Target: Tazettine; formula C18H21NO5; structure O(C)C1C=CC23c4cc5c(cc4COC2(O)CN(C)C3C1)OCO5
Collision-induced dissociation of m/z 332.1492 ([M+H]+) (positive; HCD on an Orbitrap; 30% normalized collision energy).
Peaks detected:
# MODERATE
181.065 [C13H9O+] / 211.076 [C14H11O2+] / 254.118 [C16H16NO2+] / 264.102 [C17H14NO2+] / 271.121 [C16H17NO3+] / 282.113 [C17H16NO3+] / 286.144 [C17H20NO3+]
# INTENSE
314.139 [C18H20NO4+]
